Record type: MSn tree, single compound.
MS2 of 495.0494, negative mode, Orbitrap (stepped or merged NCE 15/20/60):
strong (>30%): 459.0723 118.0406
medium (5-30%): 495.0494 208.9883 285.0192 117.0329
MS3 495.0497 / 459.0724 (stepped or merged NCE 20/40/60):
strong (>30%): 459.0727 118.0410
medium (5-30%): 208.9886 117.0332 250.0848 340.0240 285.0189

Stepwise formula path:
C21H15ClF3N4O3S-, minus ClH gives C21H14F3N4O3S-
Q: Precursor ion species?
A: [M+Cl]-
Q: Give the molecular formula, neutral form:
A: C21H15F3N4O3S
Q: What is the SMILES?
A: O=C(NCc1ccc(S(=O)(=O)c2cccc(C(F)(F)F)c2)cc1)c1cnc2[nH]ncc2c1
